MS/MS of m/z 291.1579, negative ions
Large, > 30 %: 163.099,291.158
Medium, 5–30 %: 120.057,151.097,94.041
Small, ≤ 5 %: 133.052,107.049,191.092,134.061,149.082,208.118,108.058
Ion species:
[M-H]-
Molecule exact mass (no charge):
292.1648
Formulas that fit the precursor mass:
C13H20N6O2 (+1.4 ppm), C10H21FN6O3 (-2.5 ppm), C18H25FS (-3.2 ppm), C12H25ClN4O2 (-4.9 ppm), C11H19F3N6 (+9.7 ppm); 18 CHNOPSFCl formulas within 10 ppm
What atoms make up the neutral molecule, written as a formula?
C13H20N6O2
MS2 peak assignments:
163.099 C8H11N4-; 151.097 C7H11N4-; 120.057 C6H6N3-; 107.049 C7H7O-; 94.041 C4H4N3-
Translate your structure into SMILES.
O=C1CN(C(=O)CN2CCC(c3nnc[nH]3)CC2)CCN1
Instrument:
Bruker timsTOF Pro 2
CE:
20/40/60 eV combined
CCS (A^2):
168.1
